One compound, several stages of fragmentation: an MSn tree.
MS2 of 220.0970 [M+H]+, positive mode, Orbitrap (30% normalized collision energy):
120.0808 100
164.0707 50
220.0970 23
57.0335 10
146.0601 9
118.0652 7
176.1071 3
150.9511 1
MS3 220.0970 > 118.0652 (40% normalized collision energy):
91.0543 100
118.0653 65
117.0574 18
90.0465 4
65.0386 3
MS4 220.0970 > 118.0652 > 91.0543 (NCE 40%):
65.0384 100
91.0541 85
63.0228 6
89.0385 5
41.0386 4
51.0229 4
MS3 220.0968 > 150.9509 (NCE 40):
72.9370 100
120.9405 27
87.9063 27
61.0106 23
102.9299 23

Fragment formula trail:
C12H14NO3+ -(C4H6O3)-> C8H8N+ -(CHN)-> C7H7+
- Empirical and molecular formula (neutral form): C12H13NO3
- Any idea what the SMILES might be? CCC(=O)N1CCc2cc(C(=O)O)ccc21
